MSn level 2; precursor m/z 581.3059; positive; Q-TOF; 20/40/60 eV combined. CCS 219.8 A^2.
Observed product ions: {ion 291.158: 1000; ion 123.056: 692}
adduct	[2M+H]+
formula	C13H18N6O2
smiles	Cc1c(C(=O)N2CCC(c3nc(=O)[nH][nH]3)CC2)cnn1C
name	5-[1-(1,5-dimethyl-1H-pyrazole-4-carbonyl)piperidin-4-yl]-2,3-dihydro-1H-1,2,4-triazol-3-one
